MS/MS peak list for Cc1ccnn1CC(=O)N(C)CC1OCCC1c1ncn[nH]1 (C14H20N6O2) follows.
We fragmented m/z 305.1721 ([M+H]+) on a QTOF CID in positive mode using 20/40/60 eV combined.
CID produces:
high (over 30%) | 95.0609 [C5H7N2+] / 152.0822 [C7H10N3O+] / 183.1244 [C8H15N4O+] / 305.1724 [C14H21N6O2+]
mid (5 to 30%) | 96.0592 / 108.0563 [C5H6N3+] / 110.0716 [C5H8N3+] / 122.0717 [C6H8N3+] / 123.0558 [C6H7N2O+] / 124.0873 [C6H10N3+] / 154.0978 [C7H12N3O+] / 223.1193 [C10H15N4O2+]
CCS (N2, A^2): 166.5
